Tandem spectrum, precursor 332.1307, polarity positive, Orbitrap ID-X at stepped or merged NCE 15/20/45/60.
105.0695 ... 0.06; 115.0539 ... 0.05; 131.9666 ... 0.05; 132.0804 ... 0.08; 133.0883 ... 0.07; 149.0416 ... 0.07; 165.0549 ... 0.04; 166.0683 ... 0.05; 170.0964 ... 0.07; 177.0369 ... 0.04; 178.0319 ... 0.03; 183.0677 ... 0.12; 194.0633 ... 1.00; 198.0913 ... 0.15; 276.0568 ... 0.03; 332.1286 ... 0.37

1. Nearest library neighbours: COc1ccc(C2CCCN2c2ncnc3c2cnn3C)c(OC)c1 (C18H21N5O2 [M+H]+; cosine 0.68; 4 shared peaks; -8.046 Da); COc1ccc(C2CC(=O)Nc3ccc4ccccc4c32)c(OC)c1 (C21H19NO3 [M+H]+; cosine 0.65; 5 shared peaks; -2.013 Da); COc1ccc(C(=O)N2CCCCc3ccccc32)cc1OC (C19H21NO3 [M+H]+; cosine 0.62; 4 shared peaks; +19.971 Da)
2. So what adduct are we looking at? [M+H]+
3. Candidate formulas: C10H25N3O5S2 (-0.4 ppm), C12H24Cl2FN3O2 (+1.4 ppm), C13H21F4NO2S (+1.5 ppm), C18H21NO3S (-2.4 ppm), C16H20F3NOS (+5.0 ppm); 29 CHNOPSFCl formulas within 5 ppm
4. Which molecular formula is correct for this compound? C18H21NO3S
5. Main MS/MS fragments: 194.0633 C10H12NOS+, 177.0369 C10H9OS+, 166.0683 C9H12NS+, 165.0549 C9H9O3+, 149.0416 C9H9S+
6. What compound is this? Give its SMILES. CC1CCc2c(sc(N)c2C(=O)c2cccc(OC)c2OC)C1
